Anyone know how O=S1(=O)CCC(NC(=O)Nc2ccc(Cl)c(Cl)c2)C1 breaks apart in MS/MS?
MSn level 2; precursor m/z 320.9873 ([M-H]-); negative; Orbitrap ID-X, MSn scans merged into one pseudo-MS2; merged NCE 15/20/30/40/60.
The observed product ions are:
# S [>30%]
159.9724
# M [5-30%]
41.9981	202.9782	123.9959	146.9609	63.9622	320.9876
# W [<5%]
118.9663	44.9980	134.0276	160.0056	88.0192 [C6H2N-]
